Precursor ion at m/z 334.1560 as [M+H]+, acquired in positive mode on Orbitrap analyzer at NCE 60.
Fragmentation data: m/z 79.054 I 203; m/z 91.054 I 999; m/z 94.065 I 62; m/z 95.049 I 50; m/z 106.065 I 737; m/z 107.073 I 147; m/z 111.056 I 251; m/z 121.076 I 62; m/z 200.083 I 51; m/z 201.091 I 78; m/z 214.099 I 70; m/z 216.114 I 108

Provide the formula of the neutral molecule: C20H19N3O2. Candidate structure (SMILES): Cc1ccc(Oc2ccc(N(C)C(=O)Cc3ccccc3)cc2)nn1.
